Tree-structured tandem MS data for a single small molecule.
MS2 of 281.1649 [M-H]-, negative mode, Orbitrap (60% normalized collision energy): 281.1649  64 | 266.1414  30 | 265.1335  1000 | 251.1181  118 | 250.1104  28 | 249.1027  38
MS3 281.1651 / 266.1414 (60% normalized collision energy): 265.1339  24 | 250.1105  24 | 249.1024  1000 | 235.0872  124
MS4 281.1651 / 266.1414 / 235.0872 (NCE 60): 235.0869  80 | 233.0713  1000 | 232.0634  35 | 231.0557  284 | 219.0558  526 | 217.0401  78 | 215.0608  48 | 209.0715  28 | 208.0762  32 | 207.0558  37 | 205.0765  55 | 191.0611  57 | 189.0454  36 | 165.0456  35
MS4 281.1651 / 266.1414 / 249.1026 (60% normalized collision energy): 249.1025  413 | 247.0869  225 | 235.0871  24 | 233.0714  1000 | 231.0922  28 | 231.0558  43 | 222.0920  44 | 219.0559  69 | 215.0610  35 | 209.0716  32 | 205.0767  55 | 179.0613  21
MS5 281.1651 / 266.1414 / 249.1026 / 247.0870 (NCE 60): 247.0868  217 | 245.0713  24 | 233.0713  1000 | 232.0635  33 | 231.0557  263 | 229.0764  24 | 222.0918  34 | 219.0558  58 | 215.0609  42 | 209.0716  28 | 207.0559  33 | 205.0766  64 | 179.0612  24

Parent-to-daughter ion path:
C18H21N2O-, minus CH3 gives C17H18N2O-, minus C2H7 gives C15H11N2O-
C18H21N2O-, minus CH3 gives C17H18N2O-, minus CH5 gives C16H13N2O-, minus H2 gives C16H11N2O-
FORMULA	C18H22N2O
SMILES	CC(C)(C)c1cc(C=C(C#N)C#N)cc(C(C)(C)C)c1O
NAME	Malonoben
